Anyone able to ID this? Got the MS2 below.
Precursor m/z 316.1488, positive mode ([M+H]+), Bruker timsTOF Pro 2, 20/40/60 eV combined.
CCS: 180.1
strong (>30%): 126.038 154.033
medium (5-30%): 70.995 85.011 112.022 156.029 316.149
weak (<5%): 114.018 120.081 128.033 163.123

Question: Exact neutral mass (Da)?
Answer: 315.1405
Question: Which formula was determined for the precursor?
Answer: C17H22N3OS+
Question: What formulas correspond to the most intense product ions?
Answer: 154.033 C7H8NOS+, 126.038 C6H8NS+, 112.022 C5H6NS+
Question: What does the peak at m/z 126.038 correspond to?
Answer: C6H8NS+
Question: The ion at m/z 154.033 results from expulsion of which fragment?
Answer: C10H14N2
Question: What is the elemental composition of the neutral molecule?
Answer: C17H21N3OS
Question: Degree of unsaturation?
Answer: 9
Question: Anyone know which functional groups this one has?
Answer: amide, aniline nitrogen, benzene ring, piperazine, thiazole
Question: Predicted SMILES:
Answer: Cc1nc(CCC(=O)N2CCN(c3ccccc3)CC2)cs1
